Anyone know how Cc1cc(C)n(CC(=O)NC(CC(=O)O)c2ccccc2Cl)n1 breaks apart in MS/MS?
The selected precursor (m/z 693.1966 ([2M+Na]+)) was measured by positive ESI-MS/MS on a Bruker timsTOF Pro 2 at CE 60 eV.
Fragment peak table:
- High: 358.093
- Mid: 176.080
